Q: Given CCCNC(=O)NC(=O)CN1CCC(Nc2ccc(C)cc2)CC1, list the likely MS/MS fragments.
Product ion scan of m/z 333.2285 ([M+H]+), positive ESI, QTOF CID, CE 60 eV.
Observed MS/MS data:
	69.0700;13 C5H9+
	84.0814;69 C5H10N+
	85.0403;38 C3H5N2O+
	91.0549;14 C7H7+
	96.0815;100 C6H10N+
	101.0346;24 C3H5N2O2+
	108.0802;15 C7H10N+
	118.0659;15 C8H8N+
	132.0821;13 C9H10N+
	134.0977;49 C9H12N+
	139.0877;61 C7H11N2O+
	143.0815;18 C6H11N2O2+
	144.0817;23 C10H10N+
	145.0776;53
	145.0891;29 C10H11N+
	160.1138;32 C11H14N+
Ion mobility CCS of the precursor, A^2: 192.1
